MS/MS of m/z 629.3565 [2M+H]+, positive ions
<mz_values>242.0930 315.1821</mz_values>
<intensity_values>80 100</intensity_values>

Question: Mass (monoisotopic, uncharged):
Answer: 314.1743
Question: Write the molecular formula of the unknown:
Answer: C17H22N4O2
Question: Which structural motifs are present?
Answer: amide; benzene ring; pyrazole
Question: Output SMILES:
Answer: Cc1ccc(NC(=O)c2cn[nH]c2C)cc1C(=O)N(C)C(C)C
Question: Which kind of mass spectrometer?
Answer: Bruker timsTOF Pro 2
Question: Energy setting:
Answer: 40 eV
Question: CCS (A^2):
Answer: 244.2
